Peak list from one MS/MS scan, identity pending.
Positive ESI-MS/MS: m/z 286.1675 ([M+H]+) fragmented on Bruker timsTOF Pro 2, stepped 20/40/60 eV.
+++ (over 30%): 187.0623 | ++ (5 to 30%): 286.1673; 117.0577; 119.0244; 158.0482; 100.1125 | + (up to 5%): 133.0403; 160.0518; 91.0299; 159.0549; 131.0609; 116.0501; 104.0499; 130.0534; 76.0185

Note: [M+H]+ assumed; M = 286.1675 - 1.0073 = 285.1602 Da.
14 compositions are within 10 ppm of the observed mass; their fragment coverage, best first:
C15H19N5O +4.4 ppm, 95%
C7H21ClFN9 +3.4 ppm, 74%
C11H24FNO6 +5.1 ppm, 65%
Consensus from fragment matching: C15H19N5O (+4.4 ppm error, RDBE 9).
Explained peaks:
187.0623 C9H7N4O+, loss of C6H13N
160.0518 C8H6N3O+, loss of C7H14N2
159.0549 C9H7N2O+, loss of C6H13N3
133.0403 C7H5N2O+, loss of C8H15N3
119.0244 C6H3N2O+, loss of C9H17N3
100.1125 C6H14N+, loss of C9H6N4O
91.0299 C5H3N2+, loss of C10H17N3O
Annotation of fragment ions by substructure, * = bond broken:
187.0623 *C(=O)Nc1ccc(-n2cccn2)nc1
119.0244 *C(=O)Nc1ccc(*)nc1
100.1125 *N1CCCC(C)C1
91.0299 *Nc1ccc(*)nc1
ID: CC1CCCN(C(=O)Nc2ccc(-n3cccn3)nc2)C1  FORMULA: C15H19N5O
